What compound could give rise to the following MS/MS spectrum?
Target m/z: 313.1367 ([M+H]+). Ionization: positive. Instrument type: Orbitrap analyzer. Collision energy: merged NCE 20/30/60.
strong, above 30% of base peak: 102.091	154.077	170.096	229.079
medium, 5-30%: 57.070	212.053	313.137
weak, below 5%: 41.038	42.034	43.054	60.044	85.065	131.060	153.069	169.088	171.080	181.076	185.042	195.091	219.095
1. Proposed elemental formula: C18H20N2OS
2. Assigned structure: CC(C)CC(=O)NC(=S)Nc1ccc2c3c(cccc13)CC2
3. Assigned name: N-(1,2-dihydroacenaphthylen-5-ylcarbamothioyl)-3-methylbutanamide
